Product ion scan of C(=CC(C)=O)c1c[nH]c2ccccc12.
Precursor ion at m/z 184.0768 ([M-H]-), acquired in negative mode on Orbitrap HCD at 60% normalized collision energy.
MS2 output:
mz,intensity,formula
116.0500,42,C8H6N-
140.0498,477,C10H6N-
141.0576,56,C10H7N-
142.0653,999,C10H8N-
144.0447,21,
166.0653,50,C12H8N-
168.0445,243,C11H6NO-
184.0758,134,C12H10NO-
